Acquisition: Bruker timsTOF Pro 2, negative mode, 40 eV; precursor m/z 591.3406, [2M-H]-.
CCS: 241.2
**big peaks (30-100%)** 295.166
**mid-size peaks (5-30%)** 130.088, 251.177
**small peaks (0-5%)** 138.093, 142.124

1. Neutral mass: 296.1736
2. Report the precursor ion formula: C30H47N4O8-
3. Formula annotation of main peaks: 295.166 C15H23N2O4-, 251.177 C14H23N2O2-, 130.088 C6H12NO2-
4. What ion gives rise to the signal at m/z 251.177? C14H23N2O2-
5. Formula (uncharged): C15H24N2O4
6. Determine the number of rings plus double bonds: 5
7. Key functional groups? carboxylic acid, amide
8. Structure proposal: C(c1c(C)noc1C)C(C)C(=O)NC(C(=O)O)C(C)CC
